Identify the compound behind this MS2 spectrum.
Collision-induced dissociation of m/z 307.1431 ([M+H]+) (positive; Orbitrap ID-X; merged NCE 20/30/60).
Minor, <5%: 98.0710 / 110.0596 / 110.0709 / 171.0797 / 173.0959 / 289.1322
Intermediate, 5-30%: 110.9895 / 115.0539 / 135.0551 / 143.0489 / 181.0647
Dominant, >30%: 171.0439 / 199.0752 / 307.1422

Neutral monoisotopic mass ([M+H]+): 307.1431 - 1.0073 = 306.1358 Da
Candidates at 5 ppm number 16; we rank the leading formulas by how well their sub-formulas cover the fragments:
C19H18N2O2 -3.3 ppm, 96%
C9H16F2N8O2 -2.0 ppm, 93%
C10H20FN6O2P -3.6 ppm, 87%
best_formula=C19H18N2O2 ppm_error=-3.3 rdbe=12
Key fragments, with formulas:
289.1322 C19H17N2O+, loss of water (H2O)
199.0752 C13H11O2+, loss of C6H8N2
181.0647 C13H9O+, loss of C6H10N2O
171.0439 C11H7O2+, loss of C8H12N2
143.0489 C10H7O+, loss of C9H12N2O
135.0551 C7H7N2O+, loss of C12H12O
115.0539 C9H7+, loss of C10H12N2O2
Fragments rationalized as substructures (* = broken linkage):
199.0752 *C(=O)c1c(OCC)ccc2ccccc12
171.0439 *Oc1ccc2ccccc2c1C(*)=O
143.0489 *Oc1ccc2ccccc2c1*
135.0551 *C(=O)Nc1cc(C)ccn1
Record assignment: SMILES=CCOc1ccc2ccccc2c1C(=O)Nc1cc(C)ccn1; formula=C19H18N2O2
